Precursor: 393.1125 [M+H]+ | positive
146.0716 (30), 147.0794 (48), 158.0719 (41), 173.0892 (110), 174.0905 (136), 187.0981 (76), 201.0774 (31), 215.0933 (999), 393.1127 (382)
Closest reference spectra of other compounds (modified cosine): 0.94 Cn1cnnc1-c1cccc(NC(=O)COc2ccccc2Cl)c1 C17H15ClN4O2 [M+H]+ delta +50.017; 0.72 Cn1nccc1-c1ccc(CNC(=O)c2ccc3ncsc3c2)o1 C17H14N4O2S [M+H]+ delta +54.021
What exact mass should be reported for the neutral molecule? 392.1040
Anyone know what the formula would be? C21H17ClN4O2
What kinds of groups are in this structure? amide, benzene ring, aryl chloride
Suggested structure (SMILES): Cn1cnnc1-c1cccc(NC(=O)COc2ccc(Cl)c3ccccc23)c1
MS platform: Bruker timsTOF Pro 2
Energy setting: 20/40/60 eV combined
Collision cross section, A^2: 198.7
